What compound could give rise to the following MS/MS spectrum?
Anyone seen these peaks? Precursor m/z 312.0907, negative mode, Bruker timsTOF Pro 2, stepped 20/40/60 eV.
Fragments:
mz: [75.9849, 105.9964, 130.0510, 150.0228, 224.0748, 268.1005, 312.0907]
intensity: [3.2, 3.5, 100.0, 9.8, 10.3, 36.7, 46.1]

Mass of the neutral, [M-H]- basis: 312.0907 + 1.0073 = 313.0980 Da
Mass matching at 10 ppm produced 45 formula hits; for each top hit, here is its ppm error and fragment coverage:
C14H19NO5S -1.3 ppm, 98%
C9H20ClN5O3S +1.4 ppm, 98%
C8H20N5O4PS +2.0 ppm, 98%
C12H13F2N5O3 -2.1 ppm, 96%
C13H17FN3O3P -3.8 ppm, 96%
Product-ion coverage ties C14H19NO5S with C9H20ClN5O3S; formula assigned as C14H19NO5S (-1.3 ppm, RDBE 6).
Taking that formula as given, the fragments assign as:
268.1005 C13H18NO3S-, loss of carbon dioxide (CO2)
224.0748 C11H14NO2S-, loss of C3H4O3
150.0228 C4H8NO3S-, loss of C10H10O2
130.0510 C5H8NO3-, loss of C9H10O2S
105.9964 C2H4NO2S-, loss of C12H14O3
75.9849 CH2NOS-, loss of C13H16O4
Fragment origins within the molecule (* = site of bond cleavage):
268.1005 *C1CN(S(=O)(=O)Cc2c(C)cccc2C)CCO1
150.0228 *C1CN(S(*)(=O)=O)CCO1
130.0510 *N1CCOC(C(=O)O)C1
Conclusion: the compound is Cc1cccc(C)c1CS(=O)(=O)N1CCOC(C(=O)O)C1, formula C14H19NO5S.
